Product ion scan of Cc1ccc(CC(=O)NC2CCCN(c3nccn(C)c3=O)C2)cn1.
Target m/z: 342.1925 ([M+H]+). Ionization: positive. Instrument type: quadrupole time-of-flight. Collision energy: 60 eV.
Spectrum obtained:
Mz 84.0810 Int 18
Mz 106.0655 Int 63
Mz 111.0558 Int 32
Mz 134.0608 Int 39
Mz 138.0667 Int 55
Mz 150.0670 Int 21
Mz 164.0826 Int 100
Mz 192.1136 Int 26
CCS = 177.6
